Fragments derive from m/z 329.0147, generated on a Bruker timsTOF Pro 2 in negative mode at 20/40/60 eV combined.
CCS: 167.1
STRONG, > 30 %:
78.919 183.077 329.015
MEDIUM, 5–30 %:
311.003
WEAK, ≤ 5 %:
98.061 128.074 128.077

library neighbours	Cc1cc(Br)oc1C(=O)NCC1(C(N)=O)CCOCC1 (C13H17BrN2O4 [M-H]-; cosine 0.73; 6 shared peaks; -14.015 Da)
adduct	[M-H]-
formula	C12H15BrN2O4
precursor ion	C12H14BrN2O4-
fragments	311.003 C12H12BrN2O3-; 183.077 C8H11N2O3-; 78.919 Br-
rdbe	6
smiles	NC(=O)C1(CNC(=O)c2ccc(Br)o2)CCOCC1
